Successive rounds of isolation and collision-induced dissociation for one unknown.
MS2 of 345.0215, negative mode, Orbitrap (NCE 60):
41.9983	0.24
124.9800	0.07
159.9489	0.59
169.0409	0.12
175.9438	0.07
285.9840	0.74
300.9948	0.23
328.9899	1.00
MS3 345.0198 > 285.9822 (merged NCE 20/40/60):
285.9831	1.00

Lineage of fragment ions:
C17H11Cl2N2O2- -(C2H5NO)-> C15H6Cl2NO-
What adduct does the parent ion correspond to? [M-H]-. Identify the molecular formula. C17H12Cl2N2O2. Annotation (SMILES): COc1c(Cl)cc(C(=O)Nc2cccc3ncccc23)cc1Cl.
